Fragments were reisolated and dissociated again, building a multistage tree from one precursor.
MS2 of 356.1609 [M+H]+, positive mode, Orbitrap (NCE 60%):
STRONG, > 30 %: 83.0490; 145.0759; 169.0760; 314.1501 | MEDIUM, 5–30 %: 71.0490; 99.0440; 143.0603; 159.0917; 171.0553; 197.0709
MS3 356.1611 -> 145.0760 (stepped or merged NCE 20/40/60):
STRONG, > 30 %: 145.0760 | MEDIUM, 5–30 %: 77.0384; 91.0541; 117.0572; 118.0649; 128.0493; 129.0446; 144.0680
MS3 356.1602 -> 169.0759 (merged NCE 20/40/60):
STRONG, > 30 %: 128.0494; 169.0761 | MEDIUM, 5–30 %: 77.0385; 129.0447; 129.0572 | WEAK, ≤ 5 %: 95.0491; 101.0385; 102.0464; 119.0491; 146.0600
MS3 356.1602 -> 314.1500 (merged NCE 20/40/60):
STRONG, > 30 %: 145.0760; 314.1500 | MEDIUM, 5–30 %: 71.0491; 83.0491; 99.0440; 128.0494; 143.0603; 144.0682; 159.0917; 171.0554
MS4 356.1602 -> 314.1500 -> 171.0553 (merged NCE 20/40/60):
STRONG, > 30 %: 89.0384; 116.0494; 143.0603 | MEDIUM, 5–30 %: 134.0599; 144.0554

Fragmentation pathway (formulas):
C19H22N3O4+ -(C10H13NO4)-> C9H9N2+
C19H22N3O4+ -(C8H13NO4)-> C11H9N2+
C19H22N3O4+ -(C2H2O)-> C17H20N3O3+ -(C7H13NO2)-> C10H7N2O+
Chemical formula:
C19H21N3O4
Assigned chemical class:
Organoheterocyclic compounds > Quinolines and derivatives
Assigned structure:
CC(=O)Nc1cccc2c(C(=O)N3CCC4(CC3)OCCO4)ccnc12
Substance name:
N-(4-{1,4-DIOXA-8-AZASPIRO[4.5]DECANE-8-CARBONYL}QUINOLIN-8-YL)ACETAMIDE
